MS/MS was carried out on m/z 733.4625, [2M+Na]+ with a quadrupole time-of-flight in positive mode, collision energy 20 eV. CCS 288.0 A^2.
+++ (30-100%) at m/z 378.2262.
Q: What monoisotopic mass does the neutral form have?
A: 355.2372
Q: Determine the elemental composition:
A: C20H29N5O
